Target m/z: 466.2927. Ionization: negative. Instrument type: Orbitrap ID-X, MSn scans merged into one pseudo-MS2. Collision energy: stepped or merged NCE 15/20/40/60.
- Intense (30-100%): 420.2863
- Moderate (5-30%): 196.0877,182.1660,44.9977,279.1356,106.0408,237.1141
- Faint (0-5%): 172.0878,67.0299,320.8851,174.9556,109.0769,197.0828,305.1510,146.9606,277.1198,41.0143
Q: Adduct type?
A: [M+HCOO]-
Q: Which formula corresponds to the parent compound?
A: C24H35N7
Q: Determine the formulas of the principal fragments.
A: 420.2863 C24H34N7-, 279.1356 C15H15N6-, 106.0408 C5H4N3-
Q: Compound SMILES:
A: CCN(CC)CCCC(C)Nc1nc(C)cc(Nc2ccc3nc(C)cc(N)c3c2)n1
